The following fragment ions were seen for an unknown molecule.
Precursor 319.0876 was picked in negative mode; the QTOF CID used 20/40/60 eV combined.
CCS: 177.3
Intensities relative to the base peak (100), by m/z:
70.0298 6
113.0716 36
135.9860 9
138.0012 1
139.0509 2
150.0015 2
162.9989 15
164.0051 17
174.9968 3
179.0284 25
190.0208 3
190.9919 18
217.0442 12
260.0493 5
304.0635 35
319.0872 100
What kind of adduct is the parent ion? [M-H]-. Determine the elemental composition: C14H16N4O3S. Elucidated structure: COc1ccc2nc(NC(=O)N3CCC(C(N)=O)C3)sc2c1. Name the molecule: N1-(6-methoxy-1,3-benzothiazol-2-yl)pyrrolidine-1,3-dicarboxamide.
